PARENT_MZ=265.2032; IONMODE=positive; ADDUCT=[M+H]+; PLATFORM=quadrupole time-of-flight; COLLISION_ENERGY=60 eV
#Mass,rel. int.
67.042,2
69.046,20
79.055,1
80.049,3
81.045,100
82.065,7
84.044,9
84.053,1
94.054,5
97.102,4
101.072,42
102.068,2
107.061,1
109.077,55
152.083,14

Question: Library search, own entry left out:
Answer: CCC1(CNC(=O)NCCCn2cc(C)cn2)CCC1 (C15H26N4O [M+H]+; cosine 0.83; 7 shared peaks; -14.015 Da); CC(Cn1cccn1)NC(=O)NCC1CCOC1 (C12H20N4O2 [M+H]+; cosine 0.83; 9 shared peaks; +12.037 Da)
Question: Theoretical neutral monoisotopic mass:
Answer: 264.1950
Question: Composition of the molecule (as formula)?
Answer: C14H24N4O
Question: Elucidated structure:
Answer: CC(Cn1cccn1)NC(=O)NC1CCCCC1C
